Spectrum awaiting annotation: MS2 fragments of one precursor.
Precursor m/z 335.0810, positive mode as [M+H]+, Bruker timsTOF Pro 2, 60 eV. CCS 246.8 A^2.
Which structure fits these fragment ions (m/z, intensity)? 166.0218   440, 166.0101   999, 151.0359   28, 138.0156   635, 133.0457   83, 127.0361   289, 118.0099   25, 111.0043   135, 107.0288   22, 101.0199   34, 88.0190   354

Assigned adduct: [M+H]+. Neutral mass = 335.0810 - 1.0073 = 334.0737 Da.
With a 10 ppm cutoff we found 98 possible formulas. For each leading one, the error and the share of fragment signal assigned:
C12H8F2N8O2 -0.3 ppm, 100%
C17H10F4N2O +2.4 ppm, 100%
C11H12F2N4O6 +3.7 ppm, 100%
Coverage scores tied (C17H10F4N2O, C12H8F2N8O2); formula set to C17H10F4N2O (+2.4 ppm, RDBE 12).
Explained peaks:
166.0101 C8H2F2NO+, loss of C9H9F2N
111.0043 C6HF2+, loss of C11H10F2N2O
For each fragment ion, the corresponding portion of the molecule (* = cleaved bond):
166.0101 *C(=O)c1c(F)cc(C#N)cc1F
111.0043 *c1c(F)cccc1F
Verdict: 4-cyano-N-[(1R,2S)-2-(2,6-difluorophenyl)cyclopropyl]-2,6-difluorobenzamide, formula C17H10F4N2O, SMILES N#Cc1cc(F)c(C(=O)NC2CC2c2c(F)cccc2F)c(F)c1.
